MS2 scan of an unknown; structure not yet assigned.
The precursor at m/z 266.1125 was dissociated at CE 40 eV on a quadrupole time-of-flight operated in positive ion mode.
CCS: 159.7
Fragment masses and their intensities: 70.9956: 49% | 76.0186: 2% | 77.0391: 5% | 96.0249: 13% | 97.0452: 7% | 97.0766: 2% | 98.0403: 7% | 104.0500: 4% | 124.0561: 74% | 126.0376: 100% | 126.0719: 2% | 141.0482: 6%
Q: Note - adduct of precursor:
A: [M+H]+
Q: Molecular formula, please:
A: C13H16FN3S
Q: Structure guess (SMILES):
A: CCc1nc(CNC(C)c2cncc(F)c2)cs1
